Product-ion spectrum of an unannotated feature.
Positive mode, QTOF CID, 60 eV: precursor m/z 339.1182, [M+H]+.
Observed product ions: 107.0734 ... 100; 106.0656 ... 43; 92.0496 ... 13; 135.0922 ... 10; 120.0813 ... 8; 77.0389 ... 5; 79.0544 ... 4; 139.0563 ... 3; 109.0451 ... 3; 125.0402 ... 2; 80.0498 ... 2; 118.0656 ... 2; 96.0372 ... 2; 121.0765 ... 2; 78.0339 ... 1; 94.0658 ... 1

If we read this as [M+H]+, the neutral should be 339.1182 - 1.0073 = 338.1109 Da.
80 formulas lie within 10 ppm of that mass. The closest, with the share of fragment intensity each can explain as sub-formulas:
C16H17ClF2N4 -0.2 ppm, 100%
C11H14F4N6O2 -1.5 ppm, 100%
C14H13F3N6O +1.9 ppm, 100%
C16H19FN2O3S +2.6 ppm, 100%
C14H16F2N6S -4.7 ppm, 100%
C16H19FN2O3S or C16H17ClF2N4? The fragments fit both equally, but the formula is C16H19FN2O3S (+2.6 ppm, RDBE 8).
Observed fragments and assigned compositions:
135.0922 C8H11N2+, loss of C8H9FO3S
120.0813 C8H10N+, loss of C8H10FNO3S
107.0734 C7H9N+, loss of C9H11FNO3S
106.0656 C7H8N+, loss of C9H12FNO3S
92.0496 C6H6N+, loss of C10H14FNO3S
77.0389 C6H5+, loss of C10H15FN2O3S; phenyl
Assign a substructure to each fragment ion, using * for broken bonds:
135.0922 *NCCc1ccc(C)nc1
120.0813 *CCc1ccc(C)nc1
107.0734 *Cc1ccc(C)nc1
106.0656 *Cc1ccc(C)nc1
Formula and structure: C16H19FN2O3S; COc1ccc(S(=O)(=O)NCCc2ccc(C)nc2)c(C)c1F
